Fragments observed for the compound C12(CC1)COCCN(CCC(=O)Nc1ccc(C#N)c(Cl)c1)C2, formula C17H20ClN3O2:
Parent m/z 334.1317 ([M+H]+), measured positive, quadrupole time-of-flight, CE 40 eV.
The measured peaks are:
72.045, int 43 "C3H6NO+" | 72.081, int 28 "C4H10N+" | 86.060, int 37 "C4H8NO+" | 94.065, int 21 "C6H8N+" | 96.081, int 64 "C6H10N+" | 98.060, int 23 "C5H8NO+" | 110.097, int 30 "C7H12N+" | 112.076, int 114 "C6H10NO+" |
112.112, int 37 "C7H14N+" | 122.097, int 25 "C8H12N+" | 140.107, int 999 "C8H14NO+" | 151.006, int 52 "C7H4ClN2+" | 179.002, int 92 "C8H4ClN2O+" | 179.037, int 22 "C9H8ClN2+" | 207.033, int 47 "C10H8ClN2O+"
